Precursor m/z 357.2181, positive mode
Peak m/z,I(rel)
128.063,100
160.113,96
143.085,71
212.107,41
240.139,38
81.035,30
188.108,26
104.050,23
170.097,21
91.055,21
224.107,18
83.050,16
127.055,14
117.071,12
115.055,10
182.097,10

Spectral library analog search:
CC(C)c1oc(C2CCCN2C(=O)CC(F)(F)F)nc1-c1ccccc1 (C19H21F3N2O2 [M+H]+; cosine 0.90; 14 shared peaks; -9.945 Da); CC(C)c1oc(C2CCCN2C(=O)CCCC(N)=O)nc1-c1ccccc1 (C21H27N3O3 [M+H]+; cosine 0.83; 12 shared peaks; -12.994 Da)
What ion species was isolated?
[M+H]+
Possible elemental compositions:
C21H28N2O3 (+2.3 ppm), C18H32ClF3O (+4.1 ppm), C19H25FN6 (-4.6 ppm), C16H34FO5P (-5.5 ppm); 42 CHNOPSFCl formulas within 10 ppm
Formula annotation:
C21H28N2O3
Fragmentation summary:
240.139 C16H18NO+; 212.107 C14H14NO+; 188.108 C12H14NO+; 160.113 C11H14N+; 81.035 C5H5O+
Deduced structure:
CC(C)c1oc(C2CCCN2C(=O)CC(C)(C)O)nc1-c1ccccc1
Instrument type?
Bruker timsTOF Pro 2
Collision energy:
60 eV
CCS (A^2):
186.2
